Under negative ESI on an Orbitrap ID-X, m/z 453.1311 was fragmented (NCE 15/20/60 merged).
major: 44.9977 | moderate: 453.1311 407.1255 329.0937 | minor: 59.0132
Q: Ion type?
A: [M+HCOO]-
Q: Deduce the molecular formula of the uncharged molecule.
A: C21H25ClO6
Q: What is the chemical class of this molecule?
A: Organooxygen compounds / Carbohydrates and carbohydrate conjugates
Q: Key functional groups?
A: alcohol; benzene ring; aryl chloride
Q: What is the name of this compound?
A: Dapagliflozin
Q: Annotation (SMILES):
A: CCOc1ccc(Cc2cc(C3OC(CO)C(O)C(O)C3O)ccc2Cl)cc1
